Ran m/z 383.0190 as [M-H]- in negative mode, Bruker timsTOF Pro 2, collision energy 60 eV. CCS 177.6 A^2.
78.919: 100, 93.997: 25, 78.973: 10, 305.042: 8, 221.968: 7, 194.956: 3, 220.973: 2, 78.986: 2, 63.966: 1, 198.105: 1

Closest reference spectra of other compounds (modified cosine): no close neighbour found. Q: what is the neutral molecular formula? C14H17BrN4O2S. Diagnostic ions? 78.919 = bromide. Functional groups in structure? sulfonamide; benzene ring; piperidine; pyrimidine; aryl bromide. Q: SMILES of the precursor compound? CS(=O)(=O)N1CCCC(Nc2ncnc3ccc(Br)cc23)C1.
